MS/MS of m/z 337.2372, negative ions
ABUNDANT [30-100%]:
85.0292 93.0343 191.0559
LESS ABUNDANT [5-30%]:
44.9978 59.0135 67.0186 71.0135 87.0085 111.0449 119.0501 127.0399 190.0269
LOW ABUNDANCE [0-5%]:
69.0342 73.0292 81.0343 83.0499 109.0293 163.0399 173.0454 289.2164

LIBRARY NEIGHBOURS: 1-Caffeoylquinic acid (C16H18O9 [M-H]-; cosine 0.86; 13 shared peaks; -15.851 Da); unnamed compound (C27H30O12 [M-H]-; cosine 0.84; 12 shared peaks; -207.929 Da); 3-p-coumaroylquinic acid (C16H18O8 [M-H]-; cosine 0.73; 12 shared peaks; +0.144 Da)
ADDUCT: [M-H]-
CANDIDATE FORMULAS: C15H35ClN4O2 (-1.1 ppm), C18H36F2OS (-3.0 ppm), C18H33F3O2 (+3.6 ppm), C20H34O4 (-3.6 ppm); 8 CHNOPSFCl formulas within 5 ppm
FORMULA: C20H34O4
PRECURSOR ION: C20H33O4-
FRAGMENTS: 119.0501 C8H7O-; 93.0343 C6H5O-; 85.0292 C4H5O2-
INSTRUMENT: Orbitrap ID-X
COLLISION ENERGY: NCE 60
